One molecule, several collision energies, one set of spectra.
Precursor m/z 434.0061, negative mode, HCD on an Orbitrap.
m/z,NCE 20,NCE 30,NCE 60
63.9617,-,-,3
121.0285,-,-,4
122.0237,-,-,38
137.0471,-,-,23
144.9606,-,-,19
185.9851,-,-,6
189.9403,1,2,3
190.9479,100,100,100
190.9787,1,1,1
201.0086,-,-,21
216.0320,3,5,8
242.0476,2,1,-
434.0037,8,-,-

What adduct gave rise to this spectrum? [M-H]-. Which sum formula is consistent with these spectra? C17H19Cl2NO4S2. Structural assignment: COc1ccc(S(=O)(=O)NCCSCc2ccc(Cl)cc2Cl)cc1OC.
